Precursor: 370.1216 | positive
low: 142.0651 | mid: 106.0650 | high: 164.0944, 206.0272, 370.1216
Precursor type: [M+H]+
What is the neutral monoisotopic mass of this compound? 369.1147
Possible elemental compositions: C18H21ClFNO4 (0.0 ppm), C9H23ClF2N5O4P (-0.3 ppm), C11H15N9O6 (-0.6 ppm), C11H20F5N3O3S (-0.6 ppm), C19H19N3O3S (-1.1 ppm); 53 CHNOPSFCl formulas within 5 ppm
Determine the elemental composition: C19H19N3O3S
Seeing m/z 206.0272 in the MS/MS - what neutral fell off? C9H12N2O
Structural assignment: CNC(=O)Cc1ccc(NS(=O)(=O)c2c(C)ccc3cccnc23)cc1
Which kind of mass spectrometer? Orbitrap ID-X
Energy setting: NCE 20%
